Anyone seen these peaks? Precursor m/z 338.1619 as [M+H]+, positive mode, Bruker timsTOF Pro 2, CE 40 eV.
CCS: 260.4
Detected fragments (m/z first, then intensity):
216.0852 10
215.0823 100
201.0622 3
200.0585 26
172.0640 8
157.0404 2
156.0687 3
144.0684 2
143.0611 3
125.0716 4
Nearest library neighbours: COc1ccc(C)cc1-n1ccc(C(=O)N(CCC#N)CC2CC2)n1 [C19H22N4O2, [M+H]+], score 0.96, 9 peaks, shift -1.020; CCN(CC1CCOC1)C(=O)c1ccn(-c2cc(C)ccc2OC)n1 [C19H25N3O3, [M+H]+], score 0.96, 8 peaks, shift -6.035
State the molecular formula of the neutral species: C18H19N5O2
Fragmentation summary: 215.0823 C12H11N2O2+; 200.0585 C9H6N5O+; 172.0640 C8H6N5+
Unsaturation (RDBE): 12
Functional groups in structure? amide, methoxy, benzene ring, pyrazole
Identify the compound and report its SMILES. COc1ccc(C)cc1-n1ccc(C(=O)N2CC(n3cccn3)C2)n1
